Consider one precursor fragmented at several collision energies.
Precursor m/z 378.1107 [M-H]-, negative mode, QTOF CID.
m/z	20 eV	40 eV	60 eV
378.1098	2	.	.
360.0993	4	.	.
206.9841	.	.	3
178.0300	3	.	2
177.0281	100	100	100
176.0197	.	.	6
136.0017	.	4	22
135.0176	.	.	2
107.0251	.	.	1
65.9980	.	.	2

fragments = 177.0281 C6H4F3N2O-
formula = C15H20F3N3O3S
smiles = CC1CCC(NC(=O)CS(=O)Cc2nc(O)cc(C(F)(F)F)n2)CC1
name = 2-{[4-hydroxy-6-(trifluoromethyl)pyrimidin-2-yl]methanesulfinyl}-N-(4-methylcyclohexyl)acetamide
